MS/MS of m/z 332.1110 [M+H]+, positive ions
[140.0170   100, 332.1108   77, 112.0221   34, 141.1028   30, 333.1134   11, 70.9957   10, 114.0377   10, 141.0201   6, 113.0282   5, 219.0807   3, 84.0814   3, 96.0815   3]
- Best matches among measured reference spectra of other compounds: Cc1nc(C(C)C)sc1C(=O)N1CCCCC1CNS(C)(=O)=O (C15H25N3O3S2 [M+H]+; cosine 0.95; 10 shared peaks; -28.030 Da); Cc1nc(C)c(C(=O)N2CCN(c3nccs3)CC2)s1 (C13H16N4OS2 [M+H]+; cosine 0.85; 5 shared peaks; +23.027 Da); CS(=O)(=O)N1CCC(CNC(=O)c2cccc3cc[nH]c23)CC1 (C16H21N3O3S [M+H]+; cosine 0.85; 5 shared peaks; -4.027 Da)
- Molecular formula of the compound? C13H21N3O3S2
- Fingerprint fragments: 84.0814 = tetrahydropyridinium (piperidine type)
- Can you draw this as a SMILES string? Cc1nc(C)c(C(=O)N2CCCCC2CNS(C)(=O)=O)s1
- Which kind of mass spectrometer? Bruker timsTOF Pro 2
- Energy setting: stepped 20/40/60 eV
